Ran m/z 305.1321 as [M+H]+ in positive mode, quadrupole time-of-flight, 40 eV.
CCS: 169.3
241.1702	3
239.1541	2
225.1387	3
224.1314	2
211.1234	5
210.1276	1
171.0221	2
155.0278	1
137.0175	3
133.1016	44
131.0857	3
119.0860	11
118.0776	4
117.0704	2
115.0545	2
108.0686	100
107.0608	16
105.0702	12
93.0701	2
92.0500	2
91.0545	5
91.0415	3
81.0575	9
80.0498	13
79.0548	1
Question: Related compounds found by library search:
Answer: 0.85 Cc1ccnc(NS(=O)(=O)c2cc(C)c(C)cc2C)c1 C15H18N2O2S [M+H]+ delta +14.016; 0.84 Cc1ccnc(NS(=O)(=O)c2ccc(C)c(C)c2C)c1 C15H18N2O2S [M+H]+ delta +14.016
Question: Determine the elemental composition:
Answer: C16H20N2O2S
Question: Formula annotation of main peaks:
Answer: 133.1016 C10H13+, 119.0860 C9H11+, 118.0776 C9H10+, 108.0686 C6H8N2+, 107.0608 C6H7N2+, 91.0415 C6H5N+, 80.0498 C5H6N+
Question: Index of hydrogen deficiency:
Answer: 8
Question: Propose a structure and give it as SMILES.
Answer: Cc1cccnc1NS(=O)(=O)c1c(C)c(C)cc(C)c1C
